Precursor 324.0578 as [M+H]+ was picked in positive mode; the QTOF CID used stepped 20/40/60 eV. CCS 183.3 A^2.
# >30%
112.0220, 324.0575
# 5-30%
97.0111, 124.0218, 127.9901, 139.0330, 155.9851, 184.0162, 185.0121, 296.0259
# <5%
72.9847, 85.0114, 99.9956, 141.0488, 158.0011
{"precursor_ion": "C14H15ClN3O2S+", "neutral_losses": "C2H4 (ethylene) to 296.0259", "formula": "C14H14ClN3O2S", "groups": "amide, pyridine, thiazole, aryl chloride", "smiles": "CCOc1ncc(C(=O)N2CCc3ncsc3C2)cc1Cl"}
